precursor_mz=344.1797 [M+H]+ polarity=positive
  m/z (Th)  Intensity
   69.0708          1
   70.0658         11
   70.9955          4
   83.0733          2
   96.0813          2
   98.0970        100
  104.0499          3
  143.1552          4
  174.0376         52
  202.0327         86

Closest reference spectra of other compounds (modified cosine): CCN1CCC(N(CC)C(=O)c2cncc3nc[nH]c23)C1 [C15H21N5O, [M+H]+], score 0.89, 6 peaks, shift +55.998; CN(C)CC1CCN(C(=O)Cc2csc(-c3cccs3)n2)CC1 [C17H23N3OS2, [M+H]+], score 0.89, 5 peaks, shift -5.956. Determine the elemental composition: C19H25N3OS. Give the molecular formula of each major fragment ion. 202.0327 C11H8NOS+, 174.0376 C10H8NS+, 143.1552 C8H19N2+, 98.0970 C6H12N+, 70.0658 C4H8N+. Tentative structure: CCN(C(=O)Cc1csc(-c2ccccc2)n1)C1CCN(C)CC1. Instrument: Bruker timsTOF Pro 2. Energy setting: 40 eV. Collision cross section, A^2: 181.8.
